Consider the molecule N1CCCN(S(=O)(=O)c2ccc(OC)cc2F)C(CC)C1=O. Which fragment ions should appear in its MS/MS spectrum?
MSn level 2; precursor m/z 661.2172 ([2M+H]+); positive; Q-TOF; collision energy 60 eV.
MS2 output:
m/z | Relative intensity | Annotation
:-: | :-: | :-:
189.002 | 100 | C7H6FO3S+
218.028 | 8 | C8H9FNO3S+
72.082 | 7 | C4H10N+
141.035 | 6 | 
177.070 | 6 | 
246.060 | 5 | C10H13FNO3S+
114.116 | 3 | C6H14N2+
157.097 | 2 | 
CCS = 243.7
